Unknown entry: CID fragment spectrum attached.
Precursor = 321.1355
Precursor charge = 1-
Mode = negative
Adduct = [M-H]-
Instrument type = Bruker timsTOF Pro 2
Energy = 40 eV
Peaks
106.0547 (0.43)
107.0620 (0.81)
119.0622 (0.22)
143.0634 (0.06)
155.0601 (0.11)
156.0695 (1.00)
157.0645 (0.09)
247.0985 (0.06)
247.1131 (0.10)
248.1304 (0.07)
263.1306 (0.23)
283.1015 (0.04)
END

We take [M-H]-, so the intact neutral weighs 321.1355 + 1.0073 = 322.1428 Da.
10 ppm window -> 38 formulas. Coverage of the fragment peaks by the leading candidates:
C18H18N4O2 -0.6 ppm, 99%
C15H19FN4O3 -4.2 ppm, 99%
C10H19FN6O5 +8.3 ppm, 99%
Rather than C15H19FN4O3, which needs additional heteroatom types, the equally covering C18H18N4O2 is selected (-0.6 ppm, RDBE 12).
MS2 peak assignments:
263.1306 C16H15N4-, loss of C2H2O2
156.0695 C10H8N2-, loss of C8H9N2O2
143.0634 C9H7N2-, loss of C9H10N2O2
119.0622 C7H7N2-, loss of C11H10N2O2
107.0620 C6H7N2-, loss of C12H10N2O2
106.0547 C6H6N2-, loss of C12H11N2O2
For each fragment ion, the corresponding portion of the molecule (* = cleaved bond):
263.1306 *Nc1cccc(NCc2ccc(-n3ccnc3)cc2)c1
156.0695 *Cc1ccc(-n2ccnc2)cc1
143.0634 *c1ccc(-n2ccnc2)cc1
119.0622 *CNc1cccc(N*)c1
Annotation: O=C(CO)Nc1cccc(NCc2ccc(-n3ccnc3)cc2)c1, C18H18N4O2
